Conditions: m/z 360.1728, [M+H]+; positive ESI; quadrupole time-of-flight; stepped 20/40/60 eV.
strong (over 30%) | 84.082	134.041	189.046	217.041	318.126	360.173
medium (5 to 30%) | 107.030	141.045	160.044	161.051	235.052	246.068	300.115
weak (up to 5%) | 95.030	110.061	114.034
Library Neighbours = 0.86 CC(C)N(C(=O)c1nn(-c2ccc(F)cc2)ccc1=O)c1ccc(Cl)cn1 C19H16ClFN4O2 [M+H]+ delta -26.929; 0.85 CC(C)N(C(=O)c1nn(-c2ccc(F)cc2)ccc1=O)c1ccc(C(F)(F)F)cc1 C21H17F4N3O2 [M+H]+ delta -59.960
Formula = C19H22FN3O3
Precursor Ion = C19H23FN3O3+
Fragments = 318.126 C16H17FN3O3+; 189.046 C10H6FN2O+; 84.082 C5H10N+
Rdbe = 10
Groups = amide, benzene ring, piperidine, aryl fluoride
Smiles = CC(C)OC1CCCN(C(=O)c2nn(-c3ccc(F)cc3)ccc2=O)C1
Name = 1-(4-fluorophenyl)-3-[3-(propan-2-yloxy)piperidine-1-carbonyl]-1,4-dihydropyridazin-4-one
